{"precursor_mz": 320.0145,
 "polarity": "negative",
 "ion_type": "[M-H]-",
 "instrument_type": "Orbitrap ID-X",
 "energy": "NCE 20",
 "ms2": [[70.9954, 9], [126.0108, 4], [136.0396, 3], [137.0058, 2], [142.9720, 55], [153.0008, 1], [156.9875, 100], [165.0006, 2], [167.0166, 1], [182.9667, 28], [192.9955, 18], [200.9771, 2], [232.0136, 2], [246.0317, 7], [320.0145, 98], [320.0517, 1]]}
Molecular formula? C15H12ClNO3S. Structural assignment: O=C(CSc1ccc(Cl)cc1)Nc1ccc2c(c1)OCO2. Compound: N-(1,3-benzodioxol-5-yl)-2-[(4-chlorophenyl)sulfanyl]acetamide.
